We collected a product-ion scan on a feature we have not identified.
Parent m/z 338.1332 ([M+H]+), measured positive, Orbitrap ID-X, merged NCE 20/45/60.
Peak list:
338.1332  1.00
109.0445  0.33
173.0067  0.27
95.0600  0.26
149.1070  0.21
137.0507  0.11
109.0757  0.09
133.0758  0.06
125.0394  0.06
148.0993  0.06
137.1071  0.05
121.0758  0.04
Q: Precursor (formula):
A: C16H21FN3O2S+
Q: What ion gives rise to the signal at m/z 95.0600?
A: C5H7N2+
Q: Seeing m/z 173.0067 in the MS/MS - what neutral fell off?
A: C9H15N3
Q: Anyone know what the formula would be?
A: C16H20FN3O2S
Q: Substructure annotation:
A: sulfonamide, benzene ring, piperidine, pyrazole, aryl fluoride
Q: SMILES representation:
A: Cc1cc(F)ccc1S(=O)(=O)N1CCCC(c2cnn(C)c2)C1
